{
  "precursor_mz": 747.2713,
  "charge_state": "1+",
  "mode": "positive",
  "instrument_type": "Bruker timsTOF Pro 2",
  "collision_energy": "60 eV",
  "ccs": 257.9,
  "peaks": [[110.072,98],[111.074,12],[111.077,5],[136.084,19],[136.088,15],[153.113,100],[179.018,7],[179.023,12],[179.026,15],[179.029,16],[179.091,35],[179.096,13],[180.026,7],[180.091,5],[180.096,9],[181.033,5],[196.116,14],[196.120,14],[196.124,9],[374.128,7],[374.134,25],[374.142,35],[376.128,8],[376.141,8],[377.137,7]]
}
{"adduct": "[2M+H]+", "formula": "C18H20ClN5O2", "precursor_ion": "C36H41Cl2N10O4+", "fragments": "179.091 C8H11N4O+, 153.113 C7H13N4+, 110.072 C5H8N3+", "smiles": "CC(NC(=O)NC(C)c1nnc2n1CCC2)c1cc2cc(Cl)ccc2o1"}
